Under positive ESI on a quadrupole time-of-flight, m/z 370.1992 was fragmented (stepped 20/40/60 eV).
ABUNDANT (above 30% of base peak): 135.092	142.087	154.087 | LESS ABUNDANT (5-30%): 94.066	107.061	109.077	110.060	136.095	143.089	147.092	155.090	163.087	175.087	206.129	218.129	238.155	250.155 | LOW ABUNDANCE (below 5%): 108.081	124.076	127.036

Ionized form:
[M+H]+
Exact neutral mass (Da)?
369.1913
MolecularFormula:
C18H23N7O2
What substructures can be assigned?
lactam; methoxy; nitrile; pyrazole
Which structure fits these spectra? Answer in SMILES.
COCCN1C(=O)CC(CNc2cnc(C#N)cn2)C1c1cnn(C)c1C
